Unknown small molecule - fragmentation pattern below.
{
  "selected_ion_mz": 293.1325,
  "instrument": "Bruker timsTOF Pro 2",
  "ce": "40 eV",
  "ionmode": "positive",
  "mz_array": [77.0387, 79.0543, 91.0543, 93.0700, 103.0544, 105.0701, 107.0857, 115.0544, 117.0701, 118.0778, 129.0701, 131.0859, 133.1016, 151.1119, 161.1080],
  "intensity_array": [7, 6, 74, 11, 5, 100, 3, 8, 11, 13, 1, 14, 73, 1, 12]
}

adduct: [M+H]+
formula: C15H20N2O2S
rdbe: 7
smiles: Cc1cc(C)n(S(=O)(=O)c2ccc(C(C)(C)C)cc2)n1
